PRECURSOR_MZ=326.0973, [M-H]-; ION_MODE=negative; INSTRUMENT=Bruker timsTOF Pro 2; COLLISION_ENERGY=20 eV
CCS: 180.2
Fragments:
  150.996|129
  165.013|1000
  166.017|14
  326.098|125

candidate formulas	C17H17N3O2S (+1.3 ppm), C12H20F3N3S2 (-1.5 ppm), C14H15F2N3O4 (+4.6 ppm), C12H17F4N3OS (+5.3 ppm), C10H17F3N5O2P (-8.0 ppm); 56 CHNOPSFCl formulas within 10 ppm
formula	C17H17N3O2S
groups	amide; benzene ring; thiophene; pyrimidine
smiles	CC(CNC(=O)Cn1cnc2ccsc2c1=O)c1ccccc1
name	2-{4-oxo-3H,4H-thieno[3,2-d]pyrimidin-3-yl}-N-(2-phenylpropyl)acetamide
